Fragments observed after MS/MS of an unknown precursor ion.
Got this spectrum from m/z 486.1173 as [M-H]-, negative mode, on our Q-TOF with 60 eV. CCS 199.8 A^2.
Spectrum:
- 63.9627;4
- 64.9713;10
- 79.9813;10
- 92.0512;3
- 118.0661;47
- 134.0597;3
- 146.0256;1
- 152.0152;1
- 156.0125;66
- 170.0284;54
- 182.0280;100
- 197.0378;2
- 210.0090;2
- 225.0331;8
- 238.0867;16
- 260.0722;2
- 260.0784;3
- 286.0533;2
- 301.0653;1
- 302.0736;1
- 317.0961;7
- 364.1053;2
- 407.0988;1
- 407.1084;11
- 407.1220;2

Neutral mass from [M-H]-: 486.1173 + 1.0073 = 487.1246 Da.
382 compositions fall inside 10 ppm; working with C23H25N3O5S2 (+2.1 ppm; RDBE 13).
Fragment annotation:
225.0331 C9H9N2O3S-, loss of C14H15NO2S
182.0280 C8H8NO2S-, loss of C15H16N2O3S
170.0284 C7H8NO2S-, loss of C16H16N2O3S
156.0125 C6H6NO2S-, loss of C17H18N2O3S
118.0661 C8H8N-, loss of C15H16N2O5S2
79.9813 H2NO2S-, loss of C23H22N2O3S
64.9713 HO2S-, loss of C23H23N3O3S
Q: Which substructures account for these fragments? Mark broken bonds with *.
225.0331 *C(=O)NC(C)c1ccc(S(N)(=O)=O)cc1
182.0280 *C(C)c1ccc(S(N)(=O)=O)cc1
170.0284 *S(=O)(=O)NCc1ccccc1
156.0125 *c1ccc(S(N)(=O)=O)cc1
The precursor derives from 5-(benzylsulfamoyl)-2-methyl-N-[1-(4-sulfamoylphenyl)ethyl]benzamide (C23H25N3O5S2), SMILES Cc1ccc(S(=O)(=O)NCc2ccccc2)cc1C(=O)NC(C)c1ccc(S(N)(=O)=O)cc1.
